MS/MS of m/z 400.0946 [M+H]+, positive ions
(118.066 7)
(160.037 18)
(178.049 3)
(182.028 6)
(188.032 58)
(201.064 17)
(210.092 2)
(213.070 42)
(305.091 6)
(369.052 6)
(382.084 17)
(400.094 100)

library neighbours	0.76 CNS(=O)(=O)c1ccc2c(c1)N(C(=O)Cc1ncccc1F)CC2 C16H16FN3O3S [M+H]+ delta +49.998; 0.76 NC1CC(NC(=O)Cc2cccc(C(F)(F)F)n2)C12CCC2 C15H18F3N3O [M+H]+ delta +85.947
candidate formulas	C17H16F3N3O3S (+2.2 ppm), C15H18F5N3S2 (+2.7 ppm), C11H25Cl2F2N5S2 (-5.8 ppm); 189 CHNOPSFCl formulas within 10 ppm
formula	C17H16F3N3O3S
groups	amide; sulfonamide; benzene ring; pyridine; trifluoromethyl
smiles	CNS(=O)(=O)c1ccc2c(c1)N(C(=O)Cc1cccc(C(F)(F)F)n1)CC2
instrument	Bruker timsTOF Pro 2
collision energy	20 eV
ccs	191.0
